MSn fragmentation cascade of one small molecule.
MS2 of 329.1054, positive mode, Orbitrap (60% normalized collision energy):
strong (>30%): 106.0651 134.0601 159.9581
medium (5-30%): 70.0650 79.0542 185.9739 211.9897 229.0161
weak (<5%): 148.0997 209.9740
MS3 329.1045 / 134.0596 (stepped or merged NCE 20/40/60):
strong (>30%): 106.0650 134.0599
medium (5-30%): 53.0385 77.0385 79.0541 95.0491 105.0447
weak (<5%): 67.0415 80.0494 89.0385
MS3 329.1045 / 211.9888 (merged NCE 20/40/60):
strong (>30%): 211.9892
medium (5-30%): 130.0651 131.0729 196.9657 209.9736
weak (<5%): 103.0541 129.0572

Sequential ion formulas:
C18H18ClN2O2+, minus C10H10ClNO gives C8H8NO+
adduct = [M+H]+
formula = C18H17ClN2O2
smiles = O=C1CCCN(C(=O)c2ccc(N)cc2C)c2ccc(Cl)cc21
